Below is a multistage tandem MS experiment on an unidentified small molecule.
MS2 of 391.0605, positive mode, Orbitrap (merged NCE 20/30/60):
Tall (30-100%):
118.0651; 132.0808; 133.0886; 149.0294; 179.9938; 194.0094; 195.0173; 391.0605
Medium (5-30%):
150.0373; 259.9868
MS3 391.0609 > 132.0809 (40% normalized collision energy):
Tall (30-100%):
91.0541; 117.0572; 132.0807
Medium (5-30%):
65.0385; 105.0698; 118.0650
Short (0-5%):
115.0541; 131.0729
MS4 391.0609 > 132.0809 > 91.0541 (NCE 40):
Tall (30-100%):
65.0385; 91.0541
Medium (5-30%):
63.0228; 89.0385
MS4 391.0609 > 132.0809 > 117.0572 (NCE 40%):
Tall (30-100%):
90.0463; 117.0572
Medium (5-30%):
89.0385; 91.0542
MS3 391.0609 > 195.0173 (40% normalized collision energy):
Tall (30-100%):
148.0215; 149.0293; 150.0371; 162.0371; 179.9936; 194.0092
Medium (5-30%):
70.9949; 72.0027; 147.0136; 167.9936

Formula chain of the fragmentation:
C18H19N2O2S3+ -(C9H9NO2S3)-> C9H10N+ -(C2H3N)-> C7H7+
C18H19N2O2S3+ -(C9H9NO2S3)-> C9H10N+ -(CH3)-> C8H7N+
C18H19N2O2S3+ -(C9H10NO2S)-> C9H9NS2+
ADDUCT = [M+H]+
FORMULA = C18H18N2O2S3
CLASS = Indoles and derivatives
SMILES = Cc1csc(-c2cc(S(=O)(=O)N3c4ccccc4CC3C)c(C)s2)n1
